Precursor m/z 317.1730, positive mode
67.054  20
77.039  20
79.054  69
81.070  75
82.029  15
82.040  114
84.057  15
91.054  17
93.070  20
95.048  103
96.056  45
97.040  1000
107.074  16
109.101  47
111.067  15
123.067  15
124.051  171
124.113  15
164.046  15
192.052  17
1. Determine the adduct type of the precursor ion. [M+H]+
2. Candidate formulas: C12H21FN6O3 (-0.6 ppm), C15H20N6O2 (+3.0 ppm), C15H28N2OS2 (+4.5 ppm), C12H24N6O2S (-7.7 ppm), C16H25FO5 (-9.1 ppm); 34 CHNOPSFCl formulas within 10 ppm
3. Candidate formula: C15H20N6O2
4. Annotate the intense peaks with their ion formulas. 124.051 C5H6N3O+; 109.101 C8H13+; 97.040 C4H5N2O+; 95.048 C6H7O+; 82.040 C3H4N3+; 81.070 C6H9+; 79.054 C6H7+
5. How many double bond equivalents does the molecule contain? 9
6. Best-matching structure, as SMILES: Cc1nc(Cn2cc(C(=O)NCCC3=CCCCC3)nn2)no1
7. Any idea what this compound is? N-[2-(cyclohex-1-en-1-yl)ethyl]-1-[(5-methyl-1,2,4-oxadiazol-3-yl)methyl]-1H-1,2,3-triazole-4-carboxamide
8. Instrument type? Bruker timsTOF Pro 2
9. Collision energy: 60 eV
10. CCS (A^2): 178.6
